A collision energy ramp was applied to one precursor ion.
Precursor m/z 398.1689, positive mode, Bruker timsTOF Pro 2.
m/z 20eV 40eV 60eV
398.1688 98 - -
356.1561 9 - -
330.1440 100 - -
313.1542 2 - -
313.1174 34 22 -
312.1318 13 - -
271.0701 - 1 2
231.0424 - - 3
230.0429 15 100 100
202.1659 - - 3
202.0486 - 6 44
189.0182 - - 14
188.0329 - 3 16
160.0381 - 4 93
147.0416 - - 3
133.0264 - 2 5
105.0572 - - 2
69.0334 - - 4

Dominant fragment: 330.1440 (C15H19F3N3O2+) at low energy, 230.0429 (C10H7F3NO2+) at high energy.
- What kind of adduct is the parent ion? [M+H]+
- Assign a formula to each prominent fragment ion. 330.1440 C15H19F3N3O2+, 313.1174 C15H16F3N2O2+, 312.1318 C15H17F3N3O+, 230.0429 C10H7F3NO2+, 202.0486 C9H7F3NO+, 188.0329 C8H5F3NO+, 160.0381 C7H5F3N+
- Proposed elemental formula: C19H22F3N3O3
- Which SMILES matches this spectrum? CC(=O)Nc1cc(C(=O)N2CCC(NC(=O)C3CC3)CC2)cc(C(F)(F)F)c1
- Library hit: N-{1-[3-acetamido-5-(trifluoromethyl)benzoyl]piperidin-4-yl}cyclopropanecarboxamide
